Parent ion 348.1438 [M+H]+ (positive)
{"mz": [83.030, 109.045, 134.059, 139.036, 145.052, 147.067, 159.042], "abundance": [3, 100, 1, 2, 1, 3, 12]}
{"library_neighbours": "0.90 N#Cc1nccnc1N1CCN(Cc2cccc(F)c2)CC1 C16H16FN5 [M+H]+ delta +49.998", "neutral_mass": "347.1358", "candidate_formulas": "C17H16F3N5 (+2.1 ppm), C15H22FNO7 (-4.3 ppm), C16H26FNO2S2 (-6.8 ppm), C13H27ClFNO4S (+9.2 ppm), C12H27FNO5PS (+9.7 ppm); 65 CHNOPSFCl formulas within 10 ppm", "formula": "C17H16F3N5", "fragments": "159.042 C8H6F3+; 147.067 C7H7N4+", "groups": "tertiary amine; nitrile; benzene ring; piperazine; trifluoromethyl", "smiles": "c1cccc(C(N2CCN(c3nccnc3C#N)CC2)C(F)(F)F)c1", "name": "3-[4-(2,2,2-trifluoro-1-phenylethyl)piperazin-1-yl]pyrazine-2-carbonitrile", "instrument": "Bruker timsTOF Pro 2", "collision_energy": "60 eV", "ccs": "175.9"}
